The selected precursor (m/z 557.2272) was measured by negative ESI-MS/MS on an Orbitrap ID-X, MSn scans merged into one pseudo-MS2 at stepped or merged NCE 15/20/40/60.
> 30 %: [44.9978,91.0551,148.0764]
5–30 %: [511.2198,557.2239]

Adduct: [M+HCOO]-
Candidate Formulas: C29H31F3N2O3 (+0.6 ppm), C15H35ClF2N8O7 (+0.9 ppm), C24H35ClF2N6S (-2.1 ppm); 155 CHNOPSFCl formulas within 5 ppm
Formula: C29H31F3N2O3
Fragments: 511.2198 C29H30F3N2O3-; 148.0764 C9H10NO-; 91.0551 C7H7-
Groups: amide; methoxy; tertiary amine; benzene ring; trifluoromethyl
Name: Almorexant
Smiles: c1(C(C(=O)NC)N2CCc3cc(OC)c(OC)cc3C2CCc2ccc(C(F)(F)F)cc2)ccccc1
